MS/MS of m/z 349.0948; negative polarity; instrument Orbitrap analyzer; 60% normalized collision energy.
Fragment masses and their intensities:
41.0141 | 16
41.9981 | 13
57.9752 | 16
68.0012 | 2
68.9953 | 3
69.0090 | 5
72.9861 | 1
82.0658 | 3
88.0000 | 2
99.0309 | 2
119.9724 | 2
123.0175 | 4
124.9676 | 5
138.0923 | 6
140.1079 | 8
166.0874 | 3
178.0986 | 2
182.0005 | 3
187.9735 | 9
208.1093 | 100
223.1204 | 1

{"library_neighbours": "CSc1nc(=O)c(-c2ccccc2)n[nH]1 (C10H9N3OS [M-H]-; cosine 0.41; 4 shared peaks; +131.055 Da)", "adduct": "[M-H]-", "formula": "C13H17F3N4O2S", "precursor_ion": "C13H16F3N4O2S-", "fragments": "187.9735 C5F2N3OS-, 41.9981 CNO-, 41.0141 CHN2-", "diagnostic_ions": "41.9981 = cyanate", "smiles": "N1(C(=O)Nc2nnc(CC(F)(F)F)s2)CCCC1C1CCCO1"}
